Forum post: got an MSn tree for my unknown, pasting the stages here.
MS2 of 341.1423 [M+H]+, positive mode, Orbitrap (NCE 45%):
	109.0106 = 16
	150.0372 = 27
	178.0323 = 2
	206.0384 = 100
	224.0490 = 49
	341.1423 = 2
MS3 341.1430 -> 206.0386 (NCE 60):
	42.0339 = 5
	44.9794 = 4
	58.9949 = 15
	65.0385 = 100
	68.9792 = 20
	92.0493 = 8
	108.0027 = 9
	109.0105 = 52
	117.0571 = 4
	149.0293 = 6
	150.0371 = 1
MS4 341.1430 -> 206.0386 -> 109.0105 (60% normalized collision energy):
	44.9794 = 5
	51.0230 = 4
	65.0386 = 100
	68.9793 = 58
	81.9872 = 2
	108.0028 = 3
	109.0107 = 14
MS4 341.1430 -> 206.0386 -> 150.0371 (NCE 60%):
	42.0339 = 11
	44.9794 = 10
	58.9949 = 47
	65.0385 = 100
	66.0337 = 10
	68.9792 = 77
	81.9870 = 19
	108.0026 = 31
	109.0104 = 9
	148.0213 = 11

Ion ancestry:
C18H21N4OS+ -(C9H13N)-> C9H8N3OS+ -(CN2O)-> C8H8NS+
Which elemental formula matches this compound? C18H20N4OS. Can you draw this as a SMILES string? c1(C(=O)NCCCc2ccccc2)cc(-c2sc(C)nc2C)[nH]n1. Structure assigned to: 3-(2,4-dimethylthiazol-5-yl)-N-(3-phenylpropyl)-1H-pyrazole-5-carboxamide.
